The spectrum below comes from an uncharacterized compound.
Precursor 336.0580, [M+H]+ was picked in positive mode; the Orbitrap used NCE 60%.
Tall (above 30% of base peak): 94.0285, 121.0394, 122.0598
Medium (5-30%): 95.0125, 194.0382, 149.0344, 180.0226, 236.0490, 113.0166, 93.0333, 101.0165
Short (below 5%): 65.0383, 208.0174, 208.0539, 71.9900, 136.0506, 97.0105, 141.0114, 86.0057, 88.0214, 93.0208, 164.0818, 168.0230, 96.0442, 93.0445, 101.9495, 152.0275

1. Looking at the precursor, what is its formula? C13H14N5O2S2+
2. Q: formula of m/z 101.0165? C3H5N2S+
3. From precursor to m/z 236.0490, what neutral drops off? C3H4N2S
4. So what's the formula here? C13H13N5O2S2
5. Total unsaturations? 10
6. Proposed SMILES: CCn1c(SCC(=O)Nc2nccs2)nnc1-c1ccco1
